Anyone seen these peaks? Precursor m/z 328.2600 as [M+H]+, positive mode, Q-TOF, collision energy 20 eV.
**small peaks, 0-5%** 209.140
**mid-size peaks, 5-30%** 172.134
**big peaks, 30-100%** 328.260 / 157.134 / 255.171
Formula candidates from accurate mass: C17H33N3O3 (+1.6 ppm), C15H30FN7 (-6.0 ppm), C12H31F2N7O (-9.4 ppm); 7 CHNOPSFCl formulas within 10 ppm. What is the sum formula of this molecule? C17H33N3O3. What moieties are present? alcohol, tertiary amine, urea, pyrrolidine. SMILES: CCN(CC)C(C)CNC(=O)N1CCCC1C1COCCC1O. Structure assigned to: N-[2-(diethylamino)propyl]-2-(4-hydroxyoxan-3-yl)pyrrolidine-1-carboxamide.
